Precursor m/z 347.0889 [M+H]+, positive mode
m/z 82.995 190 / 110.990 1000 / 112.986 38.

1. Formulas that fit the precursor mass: C17H18N2O2S2 (+1.9 ppm), C9H14F4N6O2S (-5.4 ppm), C9H21Cl2N6O2P (-7.1 ppm), C15H9F3N6O (+7.6 ppm); 109 CHNOPSFCl formulas within 10 ppm
2. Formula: C17H18N2O2S2
3. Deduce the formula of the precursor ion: C17H19N2O2S2+
4. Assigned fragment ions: 110.990 C5H3OS+, 82.995 C4H3S+
5. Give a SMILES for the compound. C12CCCN(C(=O)c3ccsc3)C1CN(C(=O)c1ccsc1)C2
6. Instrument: Bruker timsTOF Pro 2
7. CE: 60 eV
8. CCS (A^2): 177.1
